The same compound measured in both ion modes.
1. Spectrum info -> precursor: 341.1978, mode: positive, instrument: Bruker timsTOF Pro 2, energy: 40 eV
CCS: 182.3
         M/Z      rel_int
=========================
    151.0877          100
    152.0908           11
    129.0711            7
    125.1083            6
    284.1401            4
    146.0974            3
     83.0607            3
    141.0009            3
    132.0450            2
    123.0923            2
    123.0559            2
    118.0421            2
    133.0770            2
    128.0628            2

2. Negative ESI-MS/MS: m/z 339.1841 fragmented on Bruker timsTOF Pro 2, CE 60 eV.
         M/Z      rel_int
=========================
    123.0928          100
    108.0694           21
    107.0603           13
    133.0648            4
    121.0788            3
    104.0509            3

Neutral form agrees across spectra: 340.1905 from 341.1978 as [M+H]+; 340.1914 from 339.1841 as [M-H]-.
Question: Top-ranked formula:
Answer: C19H24N4O2
Question: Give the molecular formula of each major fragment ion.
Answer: from the [M+H]+ precursor, 284.1401 C16H18N3O2+, 151.0877 C8H11N2O+, 146.0974 C10H12N+, 125.1083 C7H13N2+
Question: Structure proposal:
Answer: Cc1n[nH]c(C(C)C)c1C(=O)NCc1ccc(C(=O)NC2CC2)cc1
